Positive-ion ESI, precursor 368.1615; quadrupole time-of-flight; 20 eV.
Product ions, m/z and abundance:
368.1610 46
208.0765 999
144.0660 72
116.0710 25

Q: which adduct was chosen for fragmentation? [M+H]+
Monoisotopic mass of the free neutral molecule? 367.1532
Formulas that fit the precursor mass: C13H21N9O2S (+0.9 ppm), C20H21N3O4 (+2.8 ppm), C13H18FN9O3 (+7.0 ppm); 72 CHNOPSFCl formulas within 10 ppm
From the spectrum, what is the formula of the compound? C20H21N3O4
Label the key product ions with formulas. 208.0765 C14H10NO+; 144.0660 C6H10NO3+
Structural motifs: amide; methoxy; benzene ring; pyridine; furan
Propose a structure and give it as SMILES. COCC(=O)N(C)CC(=O)NC(c1cccnc1)c1cc2ccccc2o1
